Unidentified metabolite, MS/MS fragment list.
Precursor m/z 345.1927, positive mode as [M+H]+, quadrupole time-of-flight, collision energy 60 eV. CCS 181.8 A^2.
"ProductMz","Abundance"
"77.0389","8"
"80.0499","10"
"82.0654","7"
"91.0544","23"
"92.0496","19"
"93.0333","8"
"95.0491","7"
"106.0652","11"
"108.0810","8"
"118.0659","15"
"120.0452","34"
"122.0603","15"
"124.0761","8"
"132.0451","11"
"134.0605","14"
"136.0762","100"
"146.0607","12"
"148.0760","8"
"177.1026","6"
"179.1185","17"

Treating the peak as [M+H]+ leaves a neutral of 345.1927 - 1.0073 = 344.1854 Da.
Taking C18H24N4O3 from the 43 candidates at 10 ppm (+1.7 ppm error, RDBE 9).
Annotated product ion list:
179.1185 C10H15N2O+, loss of C8H10N2O2
146.0607 C9H8NO+, loss of C9H17N3O2
136.0762 C8H10NO+, loss of C10H15N3O2
134.0605 C8H8NO+, loss of C10H17N3O2
122.0603 C7H8NO+, loss of C11H17N3O2
120.0452 C7H6NO+, loss of C11H19N3O2
118.0659 C8H8N+, loss of C10H17N3O3
106.0652 C7H8N+, loss of C11H17N3O3
92.0496 C6H6N+, loss of C12H19N3O3
Each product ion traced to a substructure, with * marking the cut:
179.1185 *N1CCN(c2ccccc2O)CC1
Which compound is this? 1-[4-(2-hydroxyphenyl)piperazin-1-yl]-3-[3-(propan-2-yl)-1,2,4-oxadiazol-5-yl]propan-1-one, C18H24N4O3, SMILES c1ccc(N2CCN(C(=O)CCc3nc(C(C)C)no3)CC2)c(O)c1.
